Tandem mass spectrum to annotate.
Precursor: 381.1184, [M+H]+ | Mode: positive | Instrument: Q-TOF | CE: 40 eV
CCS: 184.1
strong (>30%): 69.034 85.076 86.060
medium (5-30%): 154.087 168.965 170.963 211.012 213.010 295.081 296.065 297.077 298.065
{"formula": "C18H25BrN2O2", "smiles": "CC(C)(CNC(=O)CCCNC(=O)C1CC1)c1ccc(Br)cc1"}
